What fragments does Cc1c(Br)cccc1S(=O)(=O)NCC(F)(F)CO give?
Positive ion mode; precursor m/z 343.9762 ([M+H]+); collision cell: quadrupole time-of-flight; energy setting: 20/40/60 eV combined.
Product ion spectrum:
major (above 30% of base peak): [168.965 / 94.047 / 90.047 / 89.039]
moderate (5-30%): [343.974 / 234.926 / 232.923]
